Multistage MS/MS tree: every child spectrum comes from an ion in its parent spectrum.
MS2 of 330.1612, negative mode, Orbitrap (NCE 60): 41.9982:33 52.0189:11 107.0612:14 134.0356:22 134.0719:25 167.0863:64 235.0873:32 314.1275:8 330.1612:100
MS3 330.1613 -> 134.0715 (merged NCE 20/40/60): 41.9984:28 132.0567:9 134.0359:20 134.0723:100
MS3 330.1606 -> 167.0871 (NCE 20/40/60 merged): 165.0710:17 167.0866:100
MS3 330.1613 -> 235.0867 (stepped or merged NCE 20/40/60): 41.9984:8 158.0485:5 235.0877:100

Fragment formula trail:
C21H20N3O- -(C14H12O)-> C7H8N3-
C21H20N3O- -(C8H9N3O)-> C13H11-
C21H20N3O- -(C6H9N)-> C15H11N2O-
Anyone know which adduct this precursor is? [M-H]-
Formula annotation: C21H21N3O
Tentative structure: Cn1nc2c(c1NC(=O)c1ccc(Cc3ccccc3)cc1)CCC2
